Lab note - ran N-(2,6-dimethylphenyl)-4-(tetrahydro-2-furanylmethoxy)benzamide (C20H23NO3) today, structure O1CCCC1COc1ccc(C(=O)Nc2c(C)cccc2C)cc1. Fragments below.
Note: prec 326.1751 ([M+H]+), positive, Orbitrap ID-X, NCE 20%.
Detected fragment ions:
m/z: 85.0641; int: 37; ann: C5H9O+ / m/z: 121.0278; int: 34; ann: C7H5O2+ / m/z: 205.0857; int: 112; ann: C12H13O3+ / m/z: 242.1170; int: 87; ann: C15H16NO2+ / m/z: 326.1749; int: 999; ann: C20H24NO3+
